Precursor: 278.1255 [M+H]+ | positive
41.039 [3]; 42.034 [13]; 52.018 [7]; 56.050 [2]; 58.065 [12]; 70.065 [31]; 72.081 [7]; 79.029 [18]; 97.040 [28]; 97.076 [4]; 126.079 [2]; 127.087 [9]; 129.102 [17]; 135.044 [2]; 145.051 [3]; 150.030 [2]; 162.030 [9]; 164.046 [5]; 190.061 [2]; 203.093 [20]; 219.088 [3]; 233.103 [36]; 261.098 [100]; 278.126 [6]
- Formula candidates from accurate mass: C7H18F3N5OS (-0.7 ppm), C12H15N5O3 (+2.6 ppm), C12H23NO2S2 (+4.3 ppm), C9H19ClF3N3O (+4.9 ppm); 8 CHNOPSFCl formulas within 5 ppm
- Candidate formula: C12H15N5O3
- Which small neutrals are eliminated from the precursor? H3N (ammonia) to 261.098, CH3NO (formamide (or NH3 + CO)) to 233.103
- SMILES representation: CC1CN(C(=O)c2nccnc2C(N)=O)CC(=O)N1C
- MS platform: Orbitrap ID-X, MSn scans merged into one pseudo-MS2
- Energy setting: NCE 15/20/40/60 merged
